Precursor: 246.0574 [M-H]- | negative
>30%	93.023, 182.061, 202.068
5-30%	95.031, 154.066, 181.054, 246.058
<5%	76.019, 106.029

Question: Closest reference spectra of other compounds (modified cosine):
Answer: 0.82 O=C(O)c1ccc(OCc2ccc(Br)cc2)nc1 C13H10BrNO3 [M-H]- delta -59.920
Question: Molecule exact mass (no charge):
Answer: 247.0645
Question: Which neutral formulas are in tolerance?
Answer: C13H10FNO3 (+0.8 ppm), C6H16ClFN3O2P (-2.4 ppm), C8H10F5NO2 (+6.1 ppm), C13H13NO2S (-8.2 ppm); 24 CHNOPSFCl formulas within 10 ppm
Question: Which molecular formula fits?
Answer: C13H10FNO3
Question: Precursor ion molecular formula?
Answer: C13H9FNO3-
Question: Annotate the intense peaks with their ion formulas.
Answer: 202.068 C12H9FNO-; 182.061 C12H8NO-; 95.031 C6H4F-
Question: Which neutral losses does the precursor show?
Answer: CO2 (carbon dioxide) to 202.068
Question: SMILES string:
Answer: c1cccc(F)c1COc1ccc(C(=O)O)cn1
Question: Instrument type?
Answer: Bruker timsTOF Pro 2
Question: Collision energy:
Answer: 20 eV
Question: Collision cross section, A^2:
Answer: 162.4
